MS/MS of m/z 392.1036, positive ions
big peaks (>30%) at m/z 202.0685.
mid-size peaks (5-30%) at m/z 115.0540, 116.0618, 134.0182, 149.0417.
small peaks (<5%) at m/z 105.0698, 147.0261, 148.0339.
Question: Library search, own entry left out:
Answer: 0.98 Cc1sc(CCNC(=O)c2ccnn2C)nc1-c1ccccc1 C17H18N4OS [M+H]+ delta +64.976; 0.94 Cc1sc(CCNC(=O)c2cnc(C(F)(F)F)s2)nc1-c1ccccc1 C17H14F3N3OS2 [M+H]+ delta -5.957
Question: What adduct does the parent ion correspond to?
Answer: [M+H]+
Question: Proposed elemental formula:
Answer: C19H16F3N3OS
Question: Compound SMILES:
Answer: c1cc(C(=O)NCCc2nc(-c3ccccc3)c(C)s2)cnc1C(F)(F)F
Question: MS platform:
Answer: Orbitrap ID-X
Question: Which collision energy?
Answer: 60% (normalized)
